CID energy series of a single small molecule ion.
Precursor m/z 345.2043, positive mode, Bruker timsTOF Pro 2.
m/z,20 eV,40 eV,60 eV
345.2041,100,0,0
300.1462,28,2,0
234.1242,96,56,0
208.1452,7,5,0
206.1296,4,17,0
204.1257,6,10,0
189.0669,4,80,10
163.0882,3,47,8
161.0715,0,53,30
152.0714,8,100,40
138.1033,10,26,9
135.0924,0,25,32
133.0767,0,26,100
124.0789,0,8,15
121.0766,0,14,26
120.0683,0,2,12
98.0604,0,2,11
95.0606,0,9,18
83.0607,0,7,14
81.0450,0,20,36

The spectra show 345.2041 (C17H25N6O2+) as the strongest signal at low energy, with 133.0767 (C8H9N2+) taking its place at high energy.
Ion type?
[M+H]+
Which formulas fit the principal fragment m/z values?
300.1462 C15H18N5O2+; 234.1242 C12H16N3O2+; 206.1296 C11H16N3O+; 189.0669 C10H9N2O2+; 163.0882 C9H11N2O+; 161.0715 C9H9N2O+; 152.0714 C8H10NO2+; 138.1033 C7H12N3+
Neutral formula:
C17H24N6O2
Structure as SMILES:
CCN1C(=O)CCC(C(=O)N(C)Cc2cc[nH]n2)C1c1nccn1C
